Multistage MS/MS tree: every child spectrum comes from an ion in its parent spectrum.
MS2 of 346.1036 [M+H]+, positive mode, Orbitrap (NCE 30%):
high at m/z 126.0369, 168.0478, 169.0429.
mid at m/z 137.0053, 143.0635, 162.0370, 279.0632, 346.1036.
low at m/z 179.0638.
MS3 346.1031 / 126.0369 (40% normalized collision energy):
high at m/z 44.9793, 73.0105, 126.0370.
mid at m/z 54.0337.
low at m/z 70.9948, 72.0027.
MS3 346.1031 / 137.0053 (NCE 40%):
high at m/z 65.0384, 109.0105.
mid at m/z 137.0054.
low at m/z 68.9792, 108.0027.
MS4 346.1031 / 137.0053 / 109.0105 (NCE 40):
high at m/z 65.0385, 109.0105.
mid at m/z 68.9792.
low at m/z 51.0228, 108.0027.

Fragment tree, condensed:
C17H20N3OS2+, minus C11H12N2OS gives C6H8NS+
C17H20N3OS2+, minus C10H15N3S gives C7H5OS+, minus CO gives C6H5S+
Q: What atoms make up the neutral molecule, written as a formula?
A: C17H19N3OS2
Q: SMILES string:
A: C(=O)(CC(c1ccsc1)n1cccc1)NCCc1nc(C)cs1
Q: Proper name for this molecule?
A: EiM08-39271
